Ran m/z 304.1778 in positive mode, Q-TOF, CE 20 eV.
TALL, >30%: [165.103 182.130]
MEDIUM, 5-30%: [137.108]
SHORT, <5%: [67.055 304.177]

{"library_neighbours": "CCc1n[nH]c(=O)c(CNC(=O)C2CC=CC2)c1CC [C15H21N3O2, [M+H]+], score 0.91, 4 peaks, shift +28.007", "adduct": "[M+H]+", "candidate_formulas": "C14H26ClN3O2 (-2.7 ppm), C15H21N5O2 (+3.3 ppm), C9H23F2N5O4 (-4.2 ppm), C10H21F4N5O (+7.6 ppm); 16 CHNOPSFCl formulas within 10 ppm", "formula": "C15H21N5O2", "fragments": "182.130 C9H16N3O+, 165.103 C9H13N2O+, 137.108 C8H13N2+", "smiles": "CCc1n[nH]c(=O)c(CNC(=O)C2CCC3(C2)N=N3)c1CC", "name": "N-[(5,6-diethyl-3-oxo-2,3-dihydropyridazin-4-yl)methyl]-1,2-diazaspiro[2.4]hept-1-ene-5-carboxamide"}
